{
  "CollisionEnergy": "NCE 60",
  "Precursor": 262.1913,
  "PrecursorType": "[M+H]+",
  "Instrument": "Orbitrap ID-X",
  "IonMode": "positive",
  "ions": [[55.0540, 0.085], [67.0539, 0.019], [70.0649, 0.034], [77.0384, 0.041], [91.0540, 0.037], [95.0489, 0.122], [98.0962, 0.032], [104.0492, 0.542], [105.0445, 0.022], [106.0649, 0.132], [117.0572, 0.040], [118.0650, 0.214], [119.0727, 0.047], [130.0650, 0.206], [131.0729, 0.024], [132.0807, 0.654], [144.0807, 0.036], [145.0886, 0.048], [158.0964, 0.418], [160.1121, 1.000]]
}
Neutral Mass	261.1841
Precursor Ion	C15H24N3O+
Fragments	160.1121 C11H14N+; 132.0807 C9H10N+; 104.0492 C7H6N+
Diagnostic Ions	77.0384 = phenyl
Formula	C15H23N3O
Rdbe	6
Groups	aniline nitrogen; urea; benzene ring; piperidine
Smiles	CCNC(=O)N(C)C1CCCN(c2ccccc2)C1
